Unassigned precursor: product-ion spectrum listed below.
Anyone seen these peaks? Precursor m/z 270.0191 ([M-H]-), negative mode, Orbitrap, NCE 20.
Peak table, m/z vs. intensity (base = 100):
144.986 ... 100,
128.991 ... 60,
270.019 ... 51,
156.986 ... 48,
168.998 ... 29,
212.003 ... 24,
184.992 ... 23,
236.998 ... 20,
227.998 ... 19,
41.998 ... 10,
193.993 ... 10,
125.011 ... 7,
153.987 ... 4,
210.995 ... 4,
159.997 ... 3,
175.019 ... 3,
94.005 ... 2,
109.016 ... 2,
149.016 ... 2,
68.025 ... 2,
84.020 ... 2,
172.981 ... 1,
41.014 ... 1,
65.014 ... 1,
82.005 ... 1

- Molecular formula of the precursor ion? C9H6ClFN5O2-
- Write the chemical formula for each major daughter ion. 236.998 C9H3ClFN4O-, 193.993 C8H2ClFN3-, 184.992 C7H3ClFN2O-, 168.998 C7H3ClFN2-, 153.987 C7H2ClFN-, 128.991 C6H3ClF-, 125.011 C3HN4O2-, 41.998 CNO-
- Which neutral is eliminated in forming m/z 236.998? H3NO
- Neutral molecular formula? C9H7ClFN5O2
- Sum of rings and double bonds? 8
- What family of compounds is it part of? Halobenzenes
- Which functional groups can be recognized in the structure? aniline nitrogen, benzene ring, aryl fluoride, aryl chloride
- Connectivity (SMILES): Nc1nonc1C(=Nc1ccc(F)c(Cl)c1)NO
